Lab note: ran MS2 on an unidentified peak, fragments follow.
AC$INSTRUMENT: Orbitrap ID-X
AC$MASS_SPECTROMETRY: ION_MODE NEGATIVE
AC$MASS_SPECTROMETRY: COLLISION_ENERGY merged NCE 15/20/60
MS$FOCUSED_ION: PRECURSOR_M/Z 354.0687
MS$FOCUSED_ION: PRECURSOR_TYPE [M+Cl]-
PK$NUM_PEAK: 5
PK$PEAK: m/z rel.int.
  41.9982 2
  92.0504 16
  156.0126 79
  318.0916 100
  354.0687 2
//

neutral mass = 319.0991
precursor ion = C15H17ClN3O3S-
fragments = 318.0916 C15H16N3O3S-; 156.0126 C6H6NO2S-; 92.0504 C6H6N-
neutral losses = ClH (hydrogen chloride) to 318.0916
formula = C15H17N3O3S
rdbe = 9
groups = amide, sulfonamide, benzene ring, pyridine
smiles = Cc1ccc(C(=O)NCCNS(=O)(=O)c2ccccc2)cn1
name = N-(2-Benzenesulfonylamino-ethyl)-6-methyl-nicotinamide
